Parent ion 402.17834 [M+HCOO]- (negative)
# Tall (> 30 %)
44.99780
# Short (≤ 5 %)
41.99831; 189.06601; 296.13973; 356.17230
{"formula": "C18H23N5O3", "smiles": "Cc1noc(C2CCN(C(=O)C(Cc3ccccc3)NC(N)=O)CC2)n1", "instrument": "Orbitrap ID-X", "collision_energy": "NCE 15/20/60 merged"}
